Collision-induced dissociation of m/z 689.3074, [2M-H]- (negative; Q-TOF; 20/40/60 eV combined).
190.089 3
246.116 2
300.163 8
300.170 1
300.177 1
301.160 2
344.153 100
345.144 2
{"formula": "C19H23NO5", "fragments": "344.153 C19H22NO5-; 300.163 C18H22NO3-", "groups": "carboxylic acid; amide; benzene ring; pyrrolidine", "smiles": "O=C(c1ccccc1OCC1CC1)N1CC2COCCC2(C(=O)O)C1"}
